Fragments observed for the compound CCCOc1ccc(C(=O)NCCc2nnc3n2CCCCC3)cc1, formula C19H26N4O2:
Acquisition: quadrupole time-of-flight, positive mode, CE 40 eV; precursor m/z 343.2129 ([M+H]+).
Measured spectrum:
93.0337;5% C6H5O+
108.0556;2% C5H6N3+
121.0286;100% C7H5O2+
122.0715;6% C6H8N3+
163.0758;46% C10H11O2+
164.1187;94% C9H14N3+
